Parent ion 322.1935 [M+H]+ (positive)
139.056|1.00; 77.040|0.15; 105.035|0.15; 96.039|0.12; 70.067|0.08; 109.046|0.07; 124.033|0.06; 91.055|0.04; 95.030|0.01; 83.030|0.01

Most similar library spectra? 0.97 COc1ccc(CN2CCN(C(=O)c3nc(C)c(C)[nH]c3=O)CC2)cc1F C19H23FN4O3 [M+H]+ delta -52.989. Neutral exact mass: 321.1853. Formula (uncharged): C17H24FN3O2. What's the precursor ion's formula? C17H25FN3O2+. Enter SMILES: COc1ccc(CN2CCN(C(=O)C3CCCN3)CC2)cc1F. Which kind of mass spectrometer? Bruker timsTOF Pro 2. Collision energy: 60 eV. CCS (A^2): 183.1.
